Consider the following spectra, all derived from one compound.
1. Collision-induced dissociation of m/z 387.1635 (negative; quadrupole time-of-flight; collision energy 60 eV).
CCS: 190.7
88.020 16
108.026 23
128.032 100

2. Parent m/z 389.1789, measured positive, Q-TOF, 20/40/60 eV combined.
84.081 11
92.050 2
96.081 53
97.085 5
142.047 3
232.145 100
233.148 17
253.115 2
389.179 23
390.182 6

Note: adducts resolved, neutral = 388.1708 from 387.1635 as [M-H]-; 388.1716 from 389.1789 as [M+H]+.
{"formula": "C20H22F2N4O2", "fragments": "from the [M-H]- precursor, 128.032 C6H4F2N-; 108.026 C6H3FN-; 88.020 C6H2N-", "smiles": "n1cccc(CNC(=O)CN2CCCCC2C(=O)Nc2cc(F)cc(F)c2)c1", "name": "N-(3,5-difluorophenyl)-1-({[(pyridin-3-yl)methyl]carbamoyl}methyl)piperidine-2-carboxamide"}
